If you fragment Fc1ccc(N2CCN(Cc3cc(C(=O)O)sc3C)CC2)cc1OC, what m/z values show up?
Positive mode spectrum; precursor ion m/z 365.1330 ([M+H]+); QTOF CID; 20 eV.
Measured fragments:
peak,m/e,rel_int,Annotation
1,155.0164,1.000,C7H7O2S+
2,168.0824,0.037,C9H11FNO+
3,209.1087,0.227,C11H14FN2O+
4,210.1163,0.210,
5,211.1236,0.095,C11H16FN2O+
6,365.1337,0.306,C18H22FN2O3S+
